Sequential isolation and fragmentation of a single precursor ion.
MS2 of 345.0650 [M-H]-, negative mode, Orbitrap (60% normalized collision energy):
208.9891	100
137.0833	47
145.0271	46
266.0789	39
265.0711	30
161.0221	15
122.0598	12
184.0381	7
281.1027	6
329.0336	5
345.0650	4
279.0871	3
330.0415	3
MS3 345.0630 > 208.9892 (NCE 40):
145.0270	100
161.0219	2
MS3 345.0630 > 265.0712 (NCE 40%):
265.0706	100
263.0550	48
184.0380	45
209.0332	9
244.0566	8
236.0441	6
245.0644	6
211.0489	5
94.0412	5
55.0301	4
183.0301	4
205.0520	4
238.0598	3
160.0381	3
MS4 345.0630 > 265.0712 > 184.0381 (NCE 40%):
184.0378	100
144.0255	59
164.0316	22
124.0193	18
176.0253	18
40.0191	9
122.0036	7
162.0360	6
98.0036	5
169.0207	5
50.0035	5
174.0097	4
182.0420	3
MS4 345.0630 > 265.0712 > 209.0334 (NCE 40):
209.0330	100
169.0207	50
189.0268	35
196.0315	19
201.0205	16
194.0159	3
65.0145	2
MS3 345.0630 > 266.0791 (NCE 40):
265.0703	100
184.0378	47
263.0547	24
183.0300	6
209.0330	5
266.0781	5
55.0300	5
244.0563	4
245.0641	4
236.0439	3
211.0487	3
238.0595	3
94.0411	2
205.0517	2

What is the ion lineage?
C13H12F3N4O2S- -(C6H8N4)-> C7H4F3O2S-
Formula	C13H13F3N4O2S
Smiles	CN(C)c1ncc(NS(=O)(=O)c2cccc(C(F)(F)F)c2)cn1
